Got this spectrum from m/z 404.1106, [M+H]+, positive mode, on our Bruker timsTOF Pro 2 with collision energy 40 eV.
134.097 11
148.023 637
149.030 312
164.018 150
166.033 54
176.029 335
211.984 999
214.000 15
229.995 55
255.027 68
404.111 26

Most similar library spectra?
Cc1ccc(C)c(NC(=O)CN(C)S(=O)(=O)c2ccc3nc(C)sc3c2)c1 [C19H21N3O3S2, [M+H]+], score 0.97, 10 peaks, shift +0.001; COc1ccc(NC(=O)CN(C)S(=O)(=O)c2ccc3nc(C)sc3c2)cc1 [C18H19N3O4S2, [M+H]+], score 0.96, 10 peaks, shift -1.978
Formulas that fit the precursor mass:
C19H21N3O3S2 (+2.2 ppm), C8H22Cl2F3N9S (-3.7 ppm), C11H23ClF4N3O4P (-4.4 ppm), C11H20F3N7O2S2 (-9.6 ppm); 172 CHNOPSFCl formulas within 10 ppm
Formula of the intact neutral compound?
C19H21N3O3S2
Which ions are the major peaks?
211.984 C8H6NO2S2+, 149.030 C8H7NS+, 148.023 C8H6NS+
Determine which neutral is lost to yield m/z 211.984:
C11H16N2O
What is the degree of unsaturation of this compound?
11
Deduced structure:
CCc1ccccc1NC(=O)CN(C)S(=O)(=O)c1ccc2nc(C)sc2c1
